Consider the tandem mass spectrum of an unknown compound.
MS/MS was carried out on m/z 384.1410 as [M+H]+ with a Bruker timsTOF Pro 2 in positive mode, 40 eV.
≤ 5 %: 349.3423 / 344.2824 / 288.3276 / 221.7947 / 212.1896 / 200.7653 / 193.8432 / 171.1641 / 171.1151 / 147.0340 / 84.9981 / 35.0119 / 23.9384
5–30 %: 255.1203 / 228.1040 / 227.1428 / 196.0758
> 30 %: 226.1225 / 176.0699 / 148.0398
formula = C22H19F2NO3
smiles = CCOc1ccccc1NC(=O)C(Oc1ccc(F)cc1F)c1ccccc1
